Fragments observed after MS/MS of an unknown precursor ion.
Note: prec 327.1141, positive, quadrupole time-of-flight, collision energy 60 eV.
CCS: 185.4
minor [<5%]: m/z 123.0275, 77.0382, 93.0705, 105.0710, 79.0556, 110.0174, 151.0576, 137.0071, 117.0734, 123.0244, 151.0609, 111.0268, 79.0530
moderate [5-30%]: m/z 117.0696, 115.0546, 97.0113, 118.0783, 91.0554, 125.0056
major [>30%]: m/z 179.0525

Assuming [M+Na]+, what neutral mass results? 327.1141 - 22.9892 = 304.1249 Da.
Neutral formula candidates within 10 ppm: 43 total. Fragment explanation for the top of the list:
C16H20N2O2S +1.1 ppm, 100%
C11H15F3N6O -3.5 ppm, 99%
C9H17FN8OS +6.2 ppm, 100%
C14H19F3N2S +9.1 ppm, 100%
Coverage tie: C16H20N2O2S and C14H19F3N2S. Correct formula C16H20N2O2S, mass error +1.1 ppm, RDBE 8.
Breaking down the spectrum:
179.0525 C10H11OS+, loss of C6H9N2NaO
125.0056 C6H5OS+, loss of C10H15N2NaO
123.0275 C7H7S+, loss of C9H13N2NaO2
97.0113 C5H5S+, loss of C11H15N2NaO2
Candidate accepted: Cc1cc(CN(C)C(=O)c2cc3c(s2)CCCCC3)no1, C16H20N2O2S.
